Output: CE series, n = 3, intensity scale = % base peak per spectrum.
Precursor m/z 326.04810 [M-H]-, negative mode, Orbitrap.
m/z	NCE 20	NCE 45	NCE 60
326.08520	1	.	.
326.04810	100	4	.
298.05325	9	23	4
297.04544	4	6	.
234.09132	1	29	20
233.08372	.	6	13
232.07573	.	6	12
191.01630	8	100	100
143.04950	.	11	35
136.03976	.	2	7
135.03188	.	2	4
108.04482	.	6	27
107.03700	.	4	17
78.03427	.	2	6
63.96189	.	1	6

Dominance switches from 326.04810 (C17H12NO4S-) to 191.01630 (C10H7O2S-) across the collision energy range.
Chemical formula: C17H13NO4S
Structure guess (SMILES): O=S(=O)(Nc1ccc2c(c1)OCO2)c1ccc2ccccc2c1
